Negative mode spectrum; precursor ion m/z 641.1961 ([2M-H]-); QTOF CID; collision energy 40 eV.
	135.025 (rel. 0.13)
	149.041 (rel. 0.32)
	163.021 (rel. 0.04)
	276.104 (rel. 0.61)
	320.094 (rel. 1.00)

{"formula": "C16H16FNO5", "fragments": "320.094 C16H15FNO5-, 276.104 C15H15FNO3-, 163.021 C9H4FO2-, 135.025 C8H4FO-", "groups": "carboxylic acid; amide; benzene ring; furan; aryl fluoride", "smiles": "O=C(O)CN(C(=O)c1cc2cc(F)ccc2o1)C1CCOCC1"}
